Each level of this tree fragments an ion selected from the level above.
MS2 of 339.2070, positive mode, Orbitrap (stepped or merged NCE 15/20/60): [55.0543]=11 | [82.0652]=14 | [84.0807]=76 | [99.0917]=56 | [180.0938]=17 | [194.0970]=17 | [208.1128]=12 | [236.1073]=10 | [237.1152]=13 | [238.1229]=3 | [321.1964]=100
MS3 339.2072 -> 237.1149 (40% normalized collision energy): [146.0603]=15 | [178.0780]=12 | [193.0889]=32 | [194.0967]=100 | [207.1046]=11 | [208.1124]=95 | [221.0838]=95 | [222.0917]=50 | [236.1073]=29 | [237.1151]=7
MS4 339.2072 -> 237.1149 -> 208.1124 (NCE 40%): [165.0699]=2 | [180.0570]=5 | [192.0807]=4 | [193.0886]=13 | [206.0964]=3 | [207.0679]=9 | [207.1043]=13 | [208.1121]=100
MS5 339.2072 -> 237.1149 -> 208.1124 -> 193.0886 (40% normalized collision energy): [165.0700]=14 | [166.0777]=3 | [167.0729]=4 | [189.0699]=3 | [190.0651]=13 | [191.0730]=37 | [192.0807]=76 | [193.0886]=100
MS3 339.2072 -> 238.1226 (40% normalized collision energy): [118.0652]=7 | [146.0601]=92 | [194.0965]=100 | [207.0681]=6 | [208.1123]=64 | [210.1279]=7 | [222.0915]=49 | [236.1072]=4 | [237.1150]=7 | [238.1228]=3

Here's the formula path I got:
C21H27N2O2+ -(C5H12NO)-> C16H15NO+ -(CHO)-> C15H14N+ -(CH3)-> C14H11N+
C21H27N2O2+ -(C5H11NO)-> C16H16NO+
adduct: [M+H]+
formula: C21H26N2O2
class: Benzene and substituted derivatives / Diphenylmethanes
smiles: Cc1cccc(C(O)(C(=O)NN2CCCCC2)c2cccc(C)c2)c1
